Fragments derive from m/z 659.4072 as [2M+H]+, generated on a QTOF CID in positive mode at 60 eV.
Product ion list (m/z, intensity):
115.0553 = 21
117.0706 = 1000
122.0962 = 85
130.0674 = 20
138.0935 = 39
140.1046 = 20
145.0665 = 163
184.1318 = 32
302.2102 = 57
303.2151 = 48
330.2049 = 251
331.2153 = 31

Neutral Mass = 329.1991
Precursor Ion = C40H55N2O6+
Fragments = 145.0665 C10H9O+; 122.0962 C8H12N+; 117.0706 C9H9+
Formula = C20H27NO3
Rdbe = 8
Groups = amide; alcohol; benzene ring; piperidine
Smiles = CCOC1CC(O)C12CCN(C(=O)C1(c3ccccc3)CC1)CC2
Name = 3-ethoxy-7-(1-phenylcyclopropanecarbonyl)-7-azaspiro[3.5]nonan-1-ol
